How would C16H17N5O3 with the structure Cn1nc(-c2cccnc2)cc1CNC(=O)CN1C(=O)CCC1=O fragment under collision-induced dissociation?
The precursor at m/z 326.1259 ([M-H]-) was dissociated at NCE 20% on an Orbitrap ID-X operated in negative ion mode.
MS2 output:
LOW ABUNDANCE: 112.0399 [C5H6NO2-]
LESS ABUNDANT: 98.0242 [C4H4NO2-]; 158.0718 [C9H8N3-]
ABUNDANT: 326.1259 [C16H16N5O3-]
